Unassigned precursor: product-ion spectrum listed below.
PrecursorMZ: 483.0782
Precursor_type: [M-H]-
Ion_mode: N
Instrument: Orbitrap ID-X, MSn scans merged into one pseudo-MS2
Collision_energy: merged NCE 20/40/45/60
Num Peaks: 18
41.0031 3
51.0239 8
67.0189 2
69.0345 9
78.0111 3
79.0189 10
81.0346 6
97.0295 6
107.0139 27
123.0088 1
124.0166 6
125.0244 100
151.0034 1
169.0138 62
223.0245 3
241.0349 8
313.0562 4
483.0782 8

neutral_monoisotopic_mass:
484.0853
Fragment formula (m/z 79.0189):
C5H3O-
So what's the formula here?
C20H20O14
Anyone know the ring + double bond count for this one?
11
Functional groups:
ester; phenol; alcohol; benzene ring
Proper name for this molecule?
Hamamelitannin
Structure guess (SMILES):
O=C(OCC1OC(O)C(O)(COC(=O)c2cc(O)c(O)c(O)c2)C1O)c1cc(O)c(O)c(O)c1
